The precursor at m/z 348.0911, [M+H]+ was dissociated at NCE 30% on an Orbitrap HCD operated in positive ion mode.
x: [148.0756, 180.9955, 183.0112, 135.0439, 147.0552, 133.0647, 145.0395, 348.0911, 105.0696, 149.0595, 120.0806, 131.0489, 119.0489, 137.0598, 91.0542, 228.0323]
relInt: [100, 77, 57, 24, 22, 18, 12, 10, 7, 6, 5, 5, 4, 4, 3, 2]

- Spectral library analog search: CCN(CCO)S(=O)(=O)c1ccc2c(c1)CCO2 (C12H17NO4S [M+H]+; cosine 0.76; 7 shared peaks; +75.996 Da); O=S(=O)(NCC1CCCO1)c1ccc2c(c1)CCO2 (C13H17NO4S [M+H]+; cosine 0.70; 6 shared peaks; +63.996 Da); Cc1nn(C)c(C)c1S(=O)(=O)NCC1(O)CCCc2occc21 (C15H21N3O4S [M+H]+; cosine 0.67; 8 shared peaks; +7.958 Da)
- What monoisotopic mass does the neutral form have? 347.0827
- Formulas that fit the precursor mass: C8H17ClF2N7O2P (+0.1 ppm), C9H19ClFN5O4S (+2.3 ppm), C13H13F4N5S (+3.0 ppm), C17H17NO5S (+3.1 ppm); 40 CHNOPSFCl formulas within 5 ppm
- Which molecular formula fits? C17H17NO5S
- Precursor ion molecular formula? C17H18NO5S+
- Exam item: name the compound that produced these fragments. 3-[2-(2,3-dihydro-1-benzofuran-5-sulfonamido)ethyl]benzoic acid
- What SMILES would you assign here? O=C(O)c1cccc(CCNS(=O)(=O)c2ccc3c(c2)CCO3)c1
